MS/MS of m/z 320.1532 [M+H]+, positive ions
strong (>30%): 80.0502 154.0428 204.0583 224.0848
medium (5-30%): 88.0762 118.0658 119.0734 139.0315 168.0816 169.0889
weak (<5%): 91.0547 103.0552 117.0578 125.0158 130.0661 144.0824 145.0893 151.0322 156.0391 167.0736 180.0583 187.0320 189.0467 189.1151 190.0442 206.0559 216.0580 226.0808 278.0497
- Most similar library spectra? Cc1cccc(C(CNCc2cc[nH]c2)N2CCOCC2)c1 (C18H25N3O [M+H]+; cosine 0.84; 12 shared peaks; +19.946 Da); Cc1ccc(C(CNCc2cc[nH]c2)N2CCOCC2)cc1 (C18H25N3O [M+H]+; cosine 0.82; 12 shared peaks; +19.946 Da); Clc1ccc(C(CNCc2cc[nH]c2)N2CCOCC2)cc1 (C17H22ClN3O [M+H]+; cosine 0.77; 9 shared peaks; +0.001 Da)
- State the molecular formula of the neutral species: C17H22ClN3O
- Which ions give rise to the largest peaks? 224.0848 C12H15ClNO+, 154.0428 C8H9ClN+, 80.0502 C5H6N+
- what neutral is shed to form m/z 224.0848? C5H8N2
- Which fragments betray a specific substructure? 125.0158 = chlorobenzyl
- Annotation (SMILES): C(CNCc1cc[nH]c1)(c1ccccc1Cl)N1CCOCC1
- Which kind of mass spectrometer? Bruker timsTOF Pro 2
- Collision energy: 40 eV
- CCS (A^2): 169.1
